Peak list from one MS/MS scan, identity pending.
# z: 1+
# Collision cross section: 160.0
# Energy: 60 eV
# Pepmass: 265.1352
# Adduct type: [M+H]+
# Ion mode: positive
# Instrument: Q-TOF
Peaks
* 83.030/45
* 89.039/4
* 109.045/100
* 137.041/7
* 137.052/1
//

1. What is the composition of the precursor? C14H18FN2O2+
2. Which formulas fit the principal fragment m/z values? 137.041 C8H6FO+; 109.045 C7H6F+; 89.039 C7H5+
3. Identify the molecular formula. C14H17FN2O2
4. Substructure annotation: amide; benzene ring; pyrrolidine; aryl fluoride
5. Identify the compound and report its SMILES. Cc1cc(F)cc(C(=O)N2CC(C)C(C(N)=O)C2)c1
6. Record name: (3S,4S)-1-(3-fluoro-5-methylbenzoyl)-4-methylpyrrolidine-3-carboxamide
